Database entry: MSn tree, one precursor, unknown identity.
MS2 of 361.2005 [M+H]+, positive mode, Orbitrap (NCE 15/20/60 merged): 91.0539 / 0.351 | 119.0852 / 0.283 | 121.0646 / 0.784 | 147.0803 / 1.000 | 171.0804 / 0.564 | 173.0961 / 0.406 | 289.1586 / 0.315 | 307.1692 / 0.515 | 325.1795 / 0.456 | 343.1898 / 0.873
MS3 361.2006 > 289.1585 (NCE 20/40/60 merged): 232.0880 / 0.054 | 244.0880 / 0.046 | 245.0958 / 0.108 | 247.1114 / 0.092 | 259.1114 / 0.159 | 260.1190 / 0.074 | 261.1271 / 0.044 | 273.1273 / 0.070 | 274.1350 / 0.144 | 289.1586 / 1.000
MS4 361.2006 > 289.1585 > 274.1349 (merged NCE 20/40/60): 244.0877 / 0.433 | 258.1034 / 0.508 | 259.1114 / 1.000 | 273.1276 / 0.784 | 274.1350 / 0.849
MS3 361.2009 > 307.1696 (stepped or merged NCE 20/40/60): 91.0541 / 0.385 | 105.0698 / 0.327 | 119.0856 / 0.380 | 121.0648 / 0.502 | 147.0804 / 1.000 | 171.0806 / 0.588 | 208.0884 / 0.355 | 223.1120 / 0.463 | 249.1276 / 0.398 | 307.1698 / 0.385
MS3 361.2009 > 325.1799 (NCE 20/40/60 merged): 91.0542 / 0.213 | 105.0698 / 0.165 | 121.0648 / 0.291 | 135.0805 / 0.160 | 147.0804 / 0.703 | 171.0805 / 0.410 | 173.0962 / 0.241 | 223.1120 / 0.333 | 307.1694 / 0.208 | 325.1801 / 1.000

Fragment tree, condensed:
C21H29O5+ -(H8O4)-> C21H21O+ -(CH3)-> C20H18O+
C21H29O5+ -(H6O3)-> C21H23O2+
C21H29O5+ -(H4O2)-> C21H25O3+
FORMULA	C21H28O5
NAME	prednisolone
SMILES	C1(=O)C=CC2(C)C(=C1)CCC1C2C(O)CC2(C)C1CCC2(O)C(=O)CO
